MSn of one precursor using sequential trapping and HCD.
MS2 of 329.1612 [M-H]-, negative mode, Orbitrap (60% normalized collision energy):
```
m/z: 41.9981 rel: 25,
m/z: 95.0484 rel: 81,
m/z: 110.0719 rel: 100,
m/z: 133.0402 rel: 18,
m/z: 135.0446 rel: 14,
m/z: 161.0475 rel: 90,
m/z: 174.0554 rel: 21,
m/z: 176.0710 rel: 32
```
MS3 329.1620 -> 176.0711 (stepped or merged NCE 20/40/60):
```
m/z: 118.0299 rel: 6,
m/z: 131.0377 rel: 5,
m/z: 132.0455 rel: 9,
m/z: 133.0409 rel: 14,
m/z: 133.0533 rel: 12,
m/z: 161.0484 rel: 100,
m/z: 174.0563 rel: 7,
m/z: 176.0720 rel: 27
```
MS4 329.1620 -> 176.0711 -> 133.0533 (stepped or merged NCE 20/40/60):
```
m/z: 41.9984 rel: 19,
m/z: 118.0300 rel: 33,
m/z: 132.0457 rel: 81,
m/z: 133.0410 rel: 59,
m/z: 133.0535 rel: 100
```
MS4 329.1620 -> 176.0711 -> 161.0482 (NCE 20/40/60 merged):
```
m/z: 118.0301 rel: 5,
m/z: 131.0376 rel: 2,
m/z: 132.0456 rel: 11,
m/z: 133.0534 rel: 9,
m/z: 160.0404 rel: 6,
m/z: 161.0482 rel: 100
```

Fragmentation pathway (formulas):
C17H21N4O3- -(C7H11N3O)-> C10H10NO2- -(C2H3O)-> C8H7NO-
C17H21N4O3- -(C7H11N3O)-> C10H10NO2- -(CH3)-> C9H7NO2-
Formula:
C17H22N4O3
Proposed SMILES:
COc1cc2c(cc1OC)CN(C(=O)Nc1cc(C)nn1C)CC2
